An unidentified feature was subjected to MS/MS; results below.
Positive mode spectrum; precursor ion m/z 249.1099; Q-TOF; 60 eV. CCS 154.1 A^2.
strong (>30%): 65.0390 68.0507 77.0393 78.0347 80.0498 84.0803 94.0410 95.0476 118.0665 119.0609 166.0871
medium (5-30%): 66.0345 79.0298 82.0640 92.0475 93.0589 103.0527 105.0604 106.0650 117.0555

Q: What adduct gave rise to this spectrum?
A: [M+H]+
Q: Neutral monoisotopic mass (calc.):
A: 248.1022
Q: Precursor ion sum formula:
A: C10H13N6O2+
Q: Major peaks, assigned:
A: 95.0476 C6H7O+; 93.0589 C6H7N+; 84.0803 C5H10N+; 82.0640 C5H8N+; 80.0498 C5H6N+; 77.0393 C6H5+; 68.0507 C4H6N+; 65.0390 C5H5+
Q: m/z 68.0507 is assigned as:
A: C4H6N+
Q: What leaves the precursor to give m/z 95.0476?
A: C4H6N6O
Q: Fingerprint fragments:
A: 84.0803 = tetrahydropyridinium (piperidine type)
Q: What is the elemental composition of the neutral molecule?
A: C10H12N6O2
Q: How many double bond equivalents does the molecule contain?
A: 8
Q: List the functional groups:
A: carboxylic acid; piperidine
Q: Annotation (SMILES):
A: c12ccc(N3CCCC(C(=O)O)C3)nn1nnn2
